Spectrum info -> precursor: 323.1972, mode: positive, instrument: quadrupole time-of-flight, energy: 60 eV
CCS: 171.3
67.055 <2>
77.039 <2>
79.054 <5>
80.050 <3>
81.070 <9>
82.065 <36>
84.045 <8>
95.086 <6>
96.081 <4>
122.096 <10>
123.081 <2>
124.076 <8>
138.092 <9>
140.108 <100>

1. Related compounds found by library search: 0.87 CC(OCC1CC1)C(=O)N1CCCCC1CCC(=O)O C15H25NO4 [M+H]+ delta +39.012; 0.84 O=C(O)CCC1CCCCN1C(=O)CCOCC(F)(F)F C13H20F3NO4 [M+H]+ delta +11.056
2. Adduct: [M+H]+
3. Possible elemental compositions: C14H27FN2O5 (-1.5 ppm), C17H26N2O4 (+2.1 ppm), C18H27FN2S (+6.3 ppm); 23 CHNOPSFCl formulas within 10 ppm
4. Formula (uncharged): C17H26N2O4
5. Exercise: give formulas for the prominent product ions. 140.108 C8H14NO+, 122.096 C8H12N+, 82.065 C5H8N+
6. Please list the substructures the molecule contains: carboxylic acid; amide; piperidine
7. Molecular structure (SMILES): Cc1noc(C)c1C(C)CC(=O)N1CCCCC1CCC(=O)O
